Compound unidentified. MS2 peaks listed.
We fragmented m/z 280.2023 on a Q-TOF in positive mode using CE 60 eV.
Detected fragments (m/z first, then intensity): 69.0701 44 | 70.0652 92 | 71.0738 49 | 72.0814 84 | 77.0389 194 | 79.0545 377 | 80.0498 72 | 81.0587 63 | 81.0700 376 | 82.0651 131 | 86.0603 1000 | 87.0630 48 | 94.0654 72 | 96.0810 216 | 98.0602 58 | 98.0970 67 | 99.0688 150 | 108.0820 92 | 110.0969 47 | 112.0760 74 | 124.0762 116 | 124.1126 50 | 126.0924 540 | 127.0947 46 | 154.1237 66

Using [M+H]+, the arithmetic 280.2023 - 1.0073 gives 279.1950 Da for M.
Mass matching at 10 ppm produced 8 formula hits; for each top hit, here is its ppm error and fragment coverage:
C15H25N3O2 +1.2 ppm, 98%
C12H26FN3O3 -2.9 ppm, 38%
C13H30NO3P -4.7 ppm, 36%
C8H22FN9O +6.8 ppm, 76%
Note: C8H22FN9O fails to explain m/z 154.1237, but C15H25N3O2 accounts for it as C9H16NO+.
C15H25N3O2 accounts for the largest share of fragment intensity and is selected (+1.2 ppm, RDBE 5).
Key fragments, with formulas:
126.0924 C7H12NO+, loss of C8H14N2O
99.0688 C5H9NO+, loss of C10H17N2O
96.0810 C6H10N+, loss of C9H16N2O2
86.0603 C4H8NO+, loss of C11H18N2O
81.0700 C6H9+, loss of C9H17N3O2
79.0545 C6H7+, loss of C9H19N3O2
77.0389 C6H5+, loss of C9H21N3O2
Substructures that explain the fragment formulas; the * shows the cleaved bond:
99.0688 *CN1CCOC(*)C1
86.0603 *C1CN(*)CCO1
81.0700 *CC(*)C1CCC1
79.0545 *CC(*)C1CCC1
This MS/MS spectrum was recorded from CC(C)(C)c1nc(CN2CCOC(C3CCC3)C2)no1, which has the formula C15H25N3O2.
No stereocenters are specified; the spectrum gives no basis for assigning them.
